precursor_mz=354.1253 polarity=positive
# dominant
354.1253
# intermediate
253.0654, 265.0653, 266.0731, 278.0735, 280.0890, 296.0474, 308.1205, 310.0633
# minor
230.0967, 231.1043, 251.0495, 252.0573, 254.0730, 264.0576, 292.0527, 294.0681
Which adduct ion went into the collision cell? [M+H]+
Provide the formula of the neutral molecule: C21H20ClNO2
Assigned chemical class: Quinolines and derivatives / Phenylquinolines
Which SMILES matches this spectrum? CCCC(C(=O)O)c1c(C)nc2ccc(Cl)cc2c1-c1ccccc1
What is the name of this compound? HIV-1 integrase inhibitor 2
MS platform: Orbitrap ID-X
Which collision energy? merged NCE 15/20/60
